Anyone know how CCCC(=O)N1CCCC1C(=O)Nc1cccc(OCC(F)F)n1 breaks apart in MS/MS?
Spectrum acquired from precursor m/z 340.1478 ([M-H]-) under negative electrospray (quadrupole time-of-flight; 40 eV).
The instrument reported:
{133.040, 1.00}
{230.094, 0.25}
{270.107, 0.23}
{250.100, 0.14}
{206.093, 0.08}
{153.046, 0.05}
{173.053, 0.04}
{92.014, 0.04}
{135.019, 0.03}
CCS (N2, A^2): 181.0
